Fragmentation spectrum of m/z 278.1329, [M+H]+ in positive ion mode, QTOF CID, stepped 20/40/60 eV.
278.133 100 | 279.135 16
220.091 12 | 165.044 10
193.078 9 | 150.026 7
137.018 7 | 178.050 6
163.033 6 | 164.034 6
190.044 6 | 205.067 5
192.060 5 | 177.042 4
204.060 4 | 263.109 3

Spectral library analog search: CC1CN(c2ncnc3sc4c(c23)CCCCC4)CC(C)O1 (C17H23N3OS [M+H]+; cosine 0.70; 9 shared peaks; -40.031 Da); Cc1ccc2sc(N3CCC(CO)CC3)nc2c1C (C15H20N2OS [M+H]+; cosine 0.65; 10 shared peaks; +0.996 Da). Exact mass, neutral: 277.1249. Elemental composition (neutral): C14H19N3OS. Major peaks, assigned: 220.091 C11H14N3S+; 204.060 C10H10N3S+; 192.060 C9H10N3S+; 190.044 C9H8N3S+; 163.033 C8H7N2S+; 150.026 C7H6N2S+; 137.018 C6H5N2S+. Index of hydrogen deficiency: 7. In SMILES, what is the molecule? CCc1cc2c(N3CC(C)OC(C)C3)ncnc2s1.
